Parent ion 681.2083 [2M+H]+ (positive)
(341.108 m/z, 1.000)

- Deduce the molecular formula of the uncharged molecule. C17H16N4O2S
- Which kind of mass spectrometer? Bruker timsTOF Pro 2
- Which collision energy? 20 eV
- CCS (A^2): 263.5
